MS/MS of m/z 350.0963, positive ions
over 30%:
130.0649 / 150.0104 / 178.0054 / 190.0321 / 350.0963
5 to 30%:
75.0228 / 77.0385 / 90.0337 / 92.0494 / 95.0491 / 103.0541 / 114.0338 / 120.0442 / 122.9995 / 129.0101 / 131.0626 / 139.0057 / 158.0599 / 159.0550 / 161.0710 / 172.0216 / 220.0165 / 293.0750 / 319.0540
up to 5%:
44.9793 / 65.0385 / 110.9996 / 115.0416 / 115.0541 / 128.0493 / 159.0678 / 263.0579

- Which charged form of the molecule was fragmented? [M+H]+
- exact_mass_neutral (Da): 349.0885
- Formulas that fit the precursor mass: C10H17FN7O2PS (+1.2 ppm), C9H24N3O5PS2 (-1.4 ppm), C19H15N3O2S (+1.5 ppm), C10H24ClN3O4S2 (-1.9 ppm), C9H19ClF2N5O3P (+2.3 ppm); 49 CHNOPSFCl formulas within 5 ppm
- Best-fit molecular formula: C19H15N3O2S
- Deduced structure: Cn1c(SCc2cc(=O)[nH]c3ccccc23)nc2ccccc2c1=O
- Name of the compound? 3-methyl-2-{[(2-oxo-1,2-dihydro-4-quinolinyl)methyl]sulfanyl}-4(3H)-quinazolinone
- Which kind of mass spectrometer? Orbitrap ID-X, MSn scans merged into one pseudo-MS2
- CE: stepped or merged NCE 20/30/40/60
